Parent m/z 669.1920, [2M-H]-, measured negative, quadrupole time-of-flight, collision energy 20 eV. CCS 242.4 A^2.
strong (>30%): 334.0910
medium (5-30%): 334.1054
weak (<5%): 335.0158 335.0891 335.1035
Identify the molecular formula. C17H18FNO3S.
